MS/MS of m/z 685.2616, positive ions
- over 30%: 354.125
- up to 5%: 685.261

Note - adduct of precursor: [2M+Na]+. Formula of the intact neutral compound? C17H21N3O2S. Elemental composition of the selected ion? C34H42N6NaO4S2+. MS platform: Bruker timsTOF Pro 2. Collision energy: 20 eV. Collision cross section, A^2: 255.7.
